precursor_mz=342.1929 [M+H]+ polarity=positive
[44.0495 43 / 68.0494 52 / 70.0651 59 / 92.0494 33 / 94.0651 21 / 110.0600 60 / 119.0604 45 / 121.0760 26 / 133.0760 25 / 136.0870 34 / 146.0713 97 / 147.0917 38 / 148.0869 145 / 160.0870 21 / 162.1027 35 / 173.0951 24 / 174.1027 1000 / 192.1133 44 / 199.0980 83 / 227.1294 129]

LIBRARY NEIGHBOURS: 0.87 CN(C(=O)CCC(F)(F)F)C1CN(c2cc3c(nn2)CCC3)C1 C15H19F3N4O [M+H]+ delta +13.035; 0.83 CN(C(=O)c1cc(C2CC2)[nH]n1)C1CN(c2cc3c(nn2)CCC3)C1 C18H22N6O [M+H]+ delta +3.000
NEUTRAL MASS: 341.1852
FORMULA: C18H23N5O2
PRECURSOR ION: C18H24N5O2+
SMILES: Cc1noc(C)c1CC(=O)N(C)C1CN(c2cc3c(nn2)CCC3)C1
INSTRUMENT: Orbitrap ID-X
COLLISION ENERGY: NCE 60
